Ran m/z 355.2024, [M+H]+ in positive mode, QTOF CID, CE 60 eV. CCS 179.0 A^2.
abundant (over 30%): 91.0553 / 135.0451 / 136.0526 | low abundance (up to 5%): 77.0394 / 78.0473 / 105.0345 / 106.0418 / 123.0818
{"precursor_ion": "C21H27N2O3+", "formula": "C21H26N2O3", "smiles": "COc1cccc(CNC2CCN(C(=O)Cc3ccccc3)C2)c1OC", "name": "1-(3-{[(2,3-dimethoxyphenyl)methyl]amino}pyrrolidin-1-yl)-2-phenylethan-1-one"}
